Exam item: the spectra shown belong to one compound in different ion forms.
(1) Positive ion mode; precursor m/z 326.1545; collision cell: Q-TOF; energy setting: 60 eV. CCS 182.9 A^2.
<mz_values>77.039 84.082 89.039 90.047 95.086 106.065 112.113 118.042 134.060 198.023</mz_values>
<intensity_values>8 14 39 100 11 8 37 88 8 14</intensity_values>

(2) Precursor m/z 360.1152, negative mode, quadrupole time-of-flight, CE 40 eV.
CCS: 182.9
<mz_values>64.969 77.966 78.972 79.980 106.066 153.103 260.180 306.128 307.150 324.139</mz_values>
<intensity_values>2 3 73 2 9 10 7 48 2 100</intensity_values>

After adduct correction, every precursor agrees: 325.1472 from 326.1545 as [M+H]+; 325.1458 from 360.1152 as [M+Cl]-.
1. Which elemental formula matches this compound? C15H23N3O3S
2. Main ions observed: from the [M+H]+ precursor, 198.023 C8H8NO3S+, 112.113 C7H14N+, 90.047 C7H6+, 89.039 C7H5+, 84.082 C5H10N+
3. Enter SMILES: CC(N)C1CCCCN1C(=O)c1cccc(CS(N)(=O)=O)c1
